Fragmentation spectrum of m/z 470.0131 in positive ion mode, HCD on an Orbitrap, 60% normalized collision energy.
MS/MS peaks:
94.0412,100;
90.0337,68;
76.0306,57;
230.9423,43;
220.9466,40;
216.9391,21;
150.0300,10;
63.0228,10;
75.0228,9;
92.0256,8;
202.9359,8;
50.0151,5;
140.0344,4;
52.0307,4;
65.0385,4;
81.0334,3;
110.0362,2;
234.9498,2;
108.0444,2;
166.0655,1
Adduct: [M]+
Formula: C19H13IN5O2+
Fragments: 202.9359 C6H4I+; 92.0256 C6H4O+; 90.0337 C6H4N+; 76.0306 C6H4+; 75.0228 C6H3+
Name: Iodonitrotetrazolium
Smiles: O=[N+]([O-])c1ccc(-[n+]2nc(-c3ccccc3)nn2-c2ccc(I)cc2)cc1
